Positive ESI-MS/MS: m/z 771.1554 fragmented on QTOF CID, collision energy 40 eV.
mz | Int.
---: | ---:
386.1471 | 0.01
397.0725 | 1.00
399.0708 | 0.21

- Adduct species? [2M+Na]+
- Monoisotopic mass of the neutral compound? 374.0833
- What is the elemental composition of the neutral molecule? C19H16ClFN2O3
- Assign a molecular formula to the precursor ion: C38H32Cl2F2N4NaO6+
